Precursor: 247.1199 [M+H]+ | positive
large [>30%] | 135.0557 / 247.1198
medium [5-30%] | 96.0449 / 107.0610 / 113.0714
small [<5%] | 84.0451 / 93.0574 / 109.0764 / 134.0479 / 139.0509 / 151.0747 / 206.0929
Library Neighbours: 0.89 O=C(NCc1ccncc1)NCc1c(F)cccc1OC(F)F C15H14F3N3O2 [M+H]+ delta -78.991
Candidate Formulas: C11H19ClN2O2 (-3.6 ppm), C12H14N4O2 (+3.9 ppm), C12H22OS2 (+5.8 ppm), C9H18N4O2S (-9.8 ppm); 12 CHNOPSFCl formulas within 10 ppm
Formula: C12H14N4O2
Smiles: c1cnccc1CNC(=O)NCc1cc(C)no1
Name: 3-[(3-methyl-1,2-oxazol-5-yl)methyl]-1-[(pyridin-4-yl)methyl]urea
Instrument: Bruker timsTOF Pro 2
Collision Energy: 20 eV
